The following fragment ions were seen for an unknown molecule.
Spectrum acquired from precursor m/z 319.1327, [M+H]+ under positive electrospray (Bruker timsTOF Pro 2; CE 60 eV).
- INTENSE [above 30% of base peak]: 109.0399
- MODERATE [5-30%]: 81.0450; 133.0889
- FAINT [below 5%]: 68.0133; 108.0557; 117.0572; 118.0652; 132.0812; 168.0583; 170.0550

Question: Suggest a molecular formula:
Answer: C16H19ClN4O
Question: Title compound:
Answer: 1-(3-chloro-2-methylphenyl)-4-(5-methyl-1H-imidazole-4-carbonyl)piperazine
Question: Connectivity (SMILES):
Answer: Cc1[nH]cnc1C(=O)N1CCN(c2cccc(Cl)c2C)CC1
